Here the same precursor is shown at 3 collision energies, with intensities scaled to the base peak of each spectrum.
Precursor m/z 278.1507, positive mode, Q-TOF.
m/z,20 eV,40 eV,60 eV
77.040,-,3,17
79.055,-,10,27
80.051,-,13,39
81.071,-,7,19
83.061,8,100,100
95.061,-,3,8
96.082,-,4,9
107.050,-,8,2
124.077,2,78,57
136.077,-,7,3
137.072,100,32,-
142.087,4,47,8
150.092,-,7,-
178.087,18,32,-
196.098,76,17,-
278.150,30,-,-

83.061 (C4H7N2+) becomes the base peak at high energy, while 137.072 (C7H9N2O+) holds that role at low energy.
Adduct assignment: [M+H]+
Identify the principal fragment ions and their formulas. 196.098 C10H14NO3+; 178.087 C10H12NO2+; 142.087 C7H12NO2+; 137.072 C7H9N2O+; 124.077 C7H10NO+; 83.061 C4H7N2+; 81.071 C6H9+; 80.051 C5H6N+
Elemental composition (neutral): C14H19N3O3
Common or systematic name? 7-[3-(4-methyl-1H-pyrazol-1-yl)propanoyl]-7-azabicyclo[2.2.1]heptane-2-carboxylic acid
Annotation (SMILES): C12CCC(C(C(=O)O)C1)N2C(=O)CCn1cc(C)cn1
